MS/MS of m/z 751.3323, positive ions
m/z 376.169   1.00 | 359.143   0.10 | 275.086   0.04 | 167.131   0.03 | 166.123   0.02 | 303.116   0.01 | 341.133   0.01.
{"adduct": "[2M+H]+", "formula": "C19H25N3O3S", "groups": "primary amine, sulfonamide, benzene ring, pyridine, piperidine", "smiles": "NC1CCOC(C2CCCCN2S(=O)(=O)c2cccc3cnccc23)C1", "instrument": "Bruker timsTOF Pro 2", "collision_energy": "40 eV", "ccs": "265.2"}
